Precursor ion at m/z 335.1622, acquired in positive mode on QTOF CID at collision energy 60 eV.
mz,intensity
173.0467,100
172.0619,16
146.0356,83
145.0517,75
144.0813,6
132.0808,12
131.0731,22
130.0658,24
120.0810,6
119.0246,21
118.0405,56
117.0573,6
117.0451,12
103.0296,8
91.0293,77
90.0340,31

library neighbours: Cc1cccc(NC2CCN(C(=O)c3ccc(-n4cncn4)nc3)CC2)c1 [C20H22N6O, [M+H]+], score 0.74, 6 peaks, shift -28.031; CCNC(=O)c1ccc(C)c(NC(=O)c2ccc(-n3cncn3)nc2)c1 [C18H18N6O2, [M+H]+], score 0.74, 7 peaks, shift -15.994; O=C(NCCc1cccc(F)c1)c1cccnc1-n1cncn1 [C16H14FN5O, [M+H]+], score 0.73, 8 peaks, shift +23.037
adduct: [M+H]+
neutral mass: 334.1542
candidate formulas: C18H18N6O (+2.1 ppm), C10H22F4N6S (-4.1 ppm), C14H23F5O3 (-5.4 ppm); 48 CHNOPSFCl formulas within 10 ppm
formula: C18H18N6O
smiles: CN1CCN(C(=O)c2cccnc2-n2cncn2)Cc2ccccc21
name: 1-methyl-4-[2-(1H-1,2,4-triazol-1-yl)pyridine-3-carbonyl]-2,3,4,5-tetrahydro-1H-1,4-benzodiazepine
